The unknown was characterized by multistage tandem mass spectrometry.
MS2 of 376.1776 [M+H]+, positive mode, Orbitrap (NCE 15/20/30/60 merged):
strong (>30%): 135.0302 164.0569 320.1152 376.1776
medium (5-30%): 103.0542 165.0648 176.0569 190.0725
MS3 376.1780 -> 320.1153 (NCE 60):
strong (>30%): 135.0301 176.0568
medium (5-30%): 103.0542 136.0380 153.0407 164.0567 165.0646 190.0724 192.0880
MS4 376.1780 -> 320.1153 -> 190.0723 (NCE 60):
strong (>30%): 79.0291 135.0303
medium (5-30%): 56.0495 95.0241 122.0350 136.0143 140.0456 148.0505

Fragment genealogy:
C18H23FN5O3+ -(C4H8)-> C14H15FN5O3+ -(C6H7FO2)-> C8H8N5O+
Which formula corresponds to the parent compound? C18H22FN5O3
Propose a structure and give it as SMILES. CC(C)(C)n1ncc2c(=O)[nH]c(NCC(O)COc3ccc(F)cc3)nc21
